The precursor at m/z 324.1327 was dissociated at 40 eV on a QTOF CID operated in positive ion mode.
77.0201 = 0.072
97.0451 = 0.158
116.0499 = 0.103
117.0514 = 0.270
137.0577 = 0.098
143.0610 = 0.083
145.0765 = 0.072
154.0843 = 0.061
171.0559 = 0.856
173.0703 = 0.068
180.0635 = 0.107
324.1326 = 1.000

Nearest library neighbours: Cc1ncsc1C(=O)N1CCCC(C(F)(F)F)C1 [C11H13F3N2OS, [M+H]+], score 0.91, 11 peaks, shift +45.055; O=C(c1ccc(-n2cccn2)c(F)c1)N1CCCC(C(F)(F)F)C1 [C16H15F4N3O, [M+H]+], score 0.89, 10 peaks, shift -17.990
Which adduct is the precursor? [M+H]+
MolecularFormula: C16H16F3N3O
What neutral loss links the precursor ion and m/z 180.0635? C9H8N2
List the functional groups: amide; benzene ring; piperidine; imidazole; trifluoromethyl
In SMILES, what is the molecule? O=C(c1cncn1-c1ccccc1)N1CCCC(C(F)(F)F)C1
